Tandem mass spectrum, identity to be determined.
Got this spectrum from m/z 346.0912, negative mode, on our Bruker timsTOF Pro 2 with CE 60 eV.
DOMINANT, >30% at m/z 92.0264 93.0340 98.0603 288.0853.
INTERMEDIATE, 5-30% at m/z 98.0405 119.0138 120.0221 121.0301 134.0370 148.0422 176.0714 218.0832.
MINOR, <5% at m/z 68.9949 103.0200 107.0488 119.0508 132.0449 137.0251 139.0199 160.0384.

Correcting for [M-H]-, the parent compound comes out at 346.0912 + 1.0073 = 347.0985 Da.
Of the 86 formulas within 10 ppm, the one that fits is C15H16F3NO5 (+1.2 ppm, RDBE 7).
How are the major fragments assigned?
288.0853 C13H13F3NO3-, loss of C2H2O2
176.0714 C10H10NO2-, loss of C5H5F3O3
134.0370 C8H6O2-, loss of C7H9F3NO3
132.0449 C8H6NO-, loss of C7H9F3O4
120.0221 C7H4O2-, loss of C8H11F3NO3
119.0138 C7H3O2-, loss of C8H12F3NO3
98.0603 C5H8NO-, loss of C10H7F3O4
93.0340 C6H5O-, loss of C9H10F3NO4
92.0264 C6H4O-, loss of C9H11F3NO4
Conclusion: 2-{4-[2-methyl-2-(trifluoromethyl)morpholine-4-carbonyl]phenoxy}acetic acid, C15H16F3NO5, CC1(C(F)(F)F)CN(C(=O)c2ccc(OCC(=O)O)cc2)CCO1.
